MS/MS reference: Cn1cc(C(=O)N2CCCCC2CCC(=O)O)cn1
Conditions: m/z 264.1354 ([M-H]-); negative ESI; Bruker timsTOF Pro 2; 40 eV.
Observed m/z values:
[81.046, 1.00]|[82.029, 0.05]|[93.011, 0.02]|[93.047, 0.02]|[122.036, 0.03]|[138.091, 0.07]|[163.087, 0.07]|[193.134, 0.55]|[194.141, 0.02]|[220.142, 0.04]
Collision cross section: 163.1
